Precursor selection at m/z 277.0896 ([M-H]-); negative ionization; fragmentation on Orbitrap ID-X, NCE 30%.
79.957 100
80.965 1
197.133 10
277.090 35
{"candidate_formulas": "C9H19N4O2PS (+0.9 ppm), C13H20F2S2 (-2.1 ppm), C15H18O3S (-2.8 ppm), C5H14ClF3N8 (-4.8 ppm); 13 CHNOPSFCl formulas within 5 ppm", "formula": "C15H18O3S", "fragments": "197.133 C15H17-, 79.957 O3S-", "smiles": "Cc1cc(S(=O)(=O)O)c2c(C)ccc(C(C)C)cc1-2", "name": "Gualenic acid"}
